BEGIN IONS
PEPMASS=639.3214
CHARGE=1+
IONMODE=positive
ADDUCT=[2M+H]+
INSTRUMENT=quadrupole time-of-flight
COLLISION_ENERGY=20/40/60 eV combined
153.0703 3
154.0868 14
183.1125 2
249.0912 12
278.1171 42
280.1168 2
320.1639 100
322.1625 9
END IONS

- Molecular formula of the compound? C13H25N3O4S
- 2D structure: CC(C)N(CCCNC(=O)C1CCC(=O)NC1)S(C)(=O)=O
- Identify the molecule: 6-oxo-N-{3-[N-(propan-2-yl)methanesulfonamido]propyl}piperidine-3-carboxamide
